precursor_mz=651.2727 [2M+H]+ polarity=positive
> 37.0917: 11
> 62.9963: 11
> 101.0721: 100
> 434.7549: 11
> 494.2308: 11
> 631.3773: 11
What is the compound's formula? C19H19NO4
Annotation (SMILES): O=C(Cc1ccc2c(c1)OCO2)NCCc1ccc2c(c1)CCO2
Instrument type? Bruker timsTOF Pro 2
Which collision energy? 40 eV
Collision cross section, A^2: 245.0
